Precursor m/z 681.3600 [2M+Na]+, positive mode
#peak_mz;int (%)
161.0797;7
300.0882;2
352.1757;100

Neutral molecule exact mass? 329.1852. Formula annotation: C17H23N5O2. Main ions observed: 161.0797 C6H10N4Na+. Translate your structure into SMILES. COc1ccc(C)cc1C(C)NC(=O)NCCNc1ncccn1. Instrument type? Bruker timsTOF Pro 2. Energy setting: stepped 20/40/60 eV. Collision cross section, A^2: 248.3.
